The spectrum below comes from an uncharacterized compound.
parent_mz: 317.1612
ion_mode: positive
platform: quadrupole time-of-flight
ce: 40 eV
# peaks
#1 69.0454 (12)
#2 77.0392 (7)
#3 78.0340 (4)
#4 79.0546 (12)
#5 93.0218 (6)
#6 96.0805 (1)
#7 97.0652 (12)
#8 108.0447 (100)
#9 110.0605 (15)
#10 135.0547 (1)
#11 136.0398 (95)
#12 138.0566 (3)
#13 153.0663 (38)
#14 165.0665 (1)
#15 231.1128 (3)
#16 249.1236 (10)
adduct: [M+H]+
formula: C16H20N4O3
smiles: C(=O)(NC1CC(Cn2ccnc2)CC1O)c1cncc(OC)c1
